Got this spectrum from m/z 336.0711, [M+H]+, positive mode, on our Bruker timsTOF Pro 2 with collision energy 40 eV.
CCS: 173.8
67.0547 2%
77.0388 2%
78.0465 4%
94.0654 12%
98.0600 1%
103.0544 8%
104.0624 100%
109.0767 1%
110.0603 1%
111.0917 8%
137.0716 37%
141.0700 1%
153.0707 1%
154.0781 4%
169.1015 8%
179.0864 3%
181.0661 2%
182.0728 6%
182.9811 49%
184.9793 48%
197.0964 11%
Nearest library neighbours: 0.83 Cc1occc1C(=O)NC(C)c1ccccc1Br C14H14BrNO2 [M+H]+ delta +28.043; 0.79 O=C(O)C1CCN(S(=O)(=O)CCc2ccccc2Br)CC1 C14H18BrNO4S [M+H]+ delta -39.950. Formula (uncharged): C15H18BrN3O. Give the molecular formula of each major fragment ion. 182.9811 C8H8Br+, 137.0716 C7H9N2O+, 104.0624 C8H8+, 103.0544 C8H7+, 94.0654 C6H8N+. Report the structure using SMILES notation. CC(NC(=O)N1CCC(C#N)CC1)c1ccc(Br)cc1.
